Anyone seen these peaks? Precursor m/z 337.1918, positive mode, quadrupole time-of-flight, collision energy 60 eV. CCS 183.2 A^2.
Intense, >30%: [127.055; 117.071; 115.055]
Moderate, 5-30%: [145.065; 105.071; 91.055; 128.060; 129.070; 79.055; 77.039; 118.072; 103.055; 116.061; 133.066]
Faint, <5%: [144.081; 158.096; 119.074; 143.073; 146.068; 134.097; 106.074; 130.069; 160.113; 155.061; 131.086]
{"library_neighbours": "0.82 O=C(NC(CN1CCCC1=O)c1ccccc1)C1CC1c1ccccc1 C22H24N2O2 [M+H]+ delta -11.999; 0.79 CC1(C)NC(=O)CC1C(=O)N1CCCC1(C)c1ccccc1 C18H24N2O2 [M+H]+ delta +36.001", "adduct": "[M+H]+", "formula": "C21H24N2O2", "precursor_ion": "C21H25N2O2+", "fragments": "145.065 C10H9O+; 127.055 C10H7+; 117.071 C9H9+; 115.055 C9H7+; 105.071 C8H9+", "smiles": "CN1CC(C(=O)NC2COc3ccccc3C2)C(c2ccccc2)C1"}
